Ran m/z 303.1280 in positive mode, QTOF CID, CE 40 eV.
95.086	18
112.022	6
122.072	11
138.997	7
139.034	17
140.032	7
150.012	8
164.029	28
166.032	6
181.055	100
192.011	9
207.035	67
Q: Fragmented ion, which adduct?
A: [M+H]+
Q: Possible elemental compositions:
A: C16H24Cl2O (+1.0 ppm), C15H18N4OS (+2.0 ppm), C10H18F4N4S (+6.3 ppm), C8H15FN10S (+7.1 ppm); 40 CHNOPSFCl formulas within 10 ppm
Q: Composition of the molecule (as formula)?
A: C15H18N4OS
Q: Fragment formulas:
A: 207.035 C8H7N4OS+, 181.055 C7H9N4S+, 164.029 C7H6N3S+, 139.034 C6H7N2S+, 95.086 C7H11+
Q: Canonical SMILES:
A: Cn1cc(-c2csc(NC(=O)CC3=CCCCC3)n2)cn1
